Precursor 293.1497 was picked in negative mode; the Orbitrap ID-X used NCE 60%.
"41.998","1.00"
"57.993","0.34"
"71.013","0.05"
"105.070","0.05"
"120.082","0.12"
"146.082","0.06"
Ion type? [M-H]-. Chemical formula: C15H22N2O4. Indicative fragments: 41.998 = cyanate. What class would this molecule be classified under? Benzene and substituted derivatives / Benzoic acids and derivatives. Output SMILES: Cc1cc(C)cc(C(=O)NOCCCCCC(=O)NO)c1.
